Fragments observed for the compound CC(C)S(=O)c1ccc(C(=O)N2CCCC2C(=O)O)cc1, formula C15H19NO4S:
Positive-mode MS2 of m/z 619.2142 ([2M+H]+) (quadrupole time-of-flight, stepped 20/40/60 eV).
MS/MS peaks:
-----
70.066 / 2
116.071 / 5
153.001 / 66
206.064 / 18
250.053 / 5
268.064 / 36
310.111 / 100
-----
